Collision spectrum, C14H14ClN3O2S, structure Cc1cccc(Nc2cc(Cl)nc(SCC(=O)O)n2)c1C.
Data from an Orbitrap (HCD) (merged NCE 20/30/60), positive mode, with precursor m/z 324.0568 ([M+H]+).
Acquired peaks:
```text
(324.0574 292)
(306.0469 348)
(278.0518 999)
(242.0750 120)
(219.0687 341)
(215.0641 62)
(183.0918 155)
(158.0964 42)
(156.0807 42)
(144.0807 49)
(105.0697 201)
(71.9900 49)
```
